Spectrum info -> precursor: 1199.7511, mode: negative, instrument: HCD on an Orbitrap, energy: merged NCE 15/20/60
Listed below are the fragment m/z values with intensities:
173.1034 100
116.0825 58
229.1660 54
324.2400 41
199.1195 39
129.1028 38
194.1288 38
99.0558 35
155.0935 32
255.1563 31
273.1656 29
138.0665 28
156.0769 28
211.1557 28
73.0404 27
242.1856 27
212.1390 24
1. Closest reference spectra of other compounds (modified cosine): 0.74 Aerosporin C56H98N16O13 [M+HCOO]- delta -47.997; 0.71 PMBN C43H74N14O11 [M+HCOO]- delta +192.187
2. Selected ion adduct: [M+HCOO]-
3. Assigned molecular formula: C52H98N16O13
4. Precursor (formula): C53H99N16O15-
5. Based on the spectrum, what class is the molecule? Polypeptides
6. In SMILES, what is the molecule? CCC(C)CCCC(=O)NC(CCN)C(=O)NC(C(=O)NC(CCN)C(=O)NC1CCNC(=O)C(C(C)O)NC(=O)C(CCN)NC(=O)C(CCN)NC(=O)C(CC(C)C)NC(=O)C(CC(C)C)NC(=O)C(CCN)NC1=O)C(C)O
7. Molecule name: colistin
8. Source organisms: Rhizopus arrhizus
